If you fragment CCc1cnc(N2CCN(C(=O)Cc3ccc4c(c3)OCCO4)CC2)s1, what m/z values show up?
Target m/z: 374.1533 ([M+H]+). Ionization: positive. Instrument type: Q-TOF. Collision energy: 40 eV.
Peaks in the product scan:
121.065:2[C8H9O+] 123.045:3[C7H7O2+] 129.049:7[C5H9N2S+] 149.060:94[C9H9O2+] 155.064:32[C7H11N2S+] 181.080:3[C9H13N2S+] 196.091:2[C9H14N3S+] 198.107:100[C9H16N3S+]
Collision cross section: 182.0
